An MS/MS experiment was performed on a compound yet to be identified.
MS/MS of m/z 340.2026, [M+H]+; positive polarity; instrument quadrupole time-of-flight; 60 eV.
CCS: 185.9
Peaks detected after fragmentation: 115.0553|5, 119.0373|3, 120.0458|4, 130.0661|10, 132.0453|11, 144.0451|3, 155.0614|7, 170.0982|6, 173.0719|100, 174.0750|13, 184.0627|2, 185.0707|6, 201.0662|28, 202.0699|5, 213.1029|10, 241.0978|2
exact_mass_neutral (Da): 339.1947. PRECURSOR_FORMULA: C20H26N3O2+. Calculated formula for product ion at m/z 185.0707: C11H9N2O+. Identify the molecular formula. C20H25N3O2. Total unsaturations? 10. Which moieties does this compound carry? amide, benzene ring, pyrimidine. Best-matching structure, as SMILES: CN(CC1CCC1)C(=O)CCc1nc2ccccc2c(=O)n1C1CC1. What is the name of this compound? N-(cyclobutylmethyl)-3-(3-cyclopropyl-4-oxo-3,4-dihydroquinazolin-2-yl)-N-methylpropanamide.
